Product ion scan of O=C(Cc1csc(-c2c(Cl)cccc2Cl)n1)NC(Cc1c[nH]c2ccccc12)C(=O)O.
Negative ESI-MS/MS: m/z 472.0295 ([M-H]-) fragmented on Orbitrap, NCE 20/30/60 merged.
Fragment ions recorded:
strong [30-100%]: 116.0496 203.0810
medium [5-30%]: 74.0240 142.0651
weak [0-5%]: 72.0083 159.0915 472.0272
